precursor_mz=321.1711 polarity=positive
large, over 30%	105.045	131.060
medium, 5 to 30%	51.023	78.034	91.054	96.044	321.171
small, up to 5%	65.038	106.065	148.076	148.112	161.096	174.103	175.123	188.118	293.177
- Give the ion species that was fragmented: [M+H]+
- Monoisotopic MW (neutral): 320.1637
- Formula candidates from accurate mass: C19H20N4O (+0.4 ppm), C11H22ClFN8 (-0.5 ppm), C13H25ClF4N2 (-1.3 ppm), C16H29FOS2 (-1.8 ppm), C8H23ClF2N8O (-4.1 ppm); 14 CHNOPSFCl formulas within 5 ppm
- Anyone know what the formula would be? C19H20N4O
- Proposed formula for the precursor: C19H21N4O+
- Telltale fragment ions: 91.054 = benzyl/tropylium
- SMILES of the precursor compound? O=C1CN(Cc2cn3ccccc3n2)CCN1Cc1ccccc1
- Instrument: Orbitrap ID-X, MSn scans merged into one pseudo-MS2
- Which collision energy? NCE 20/30/40/60 merged
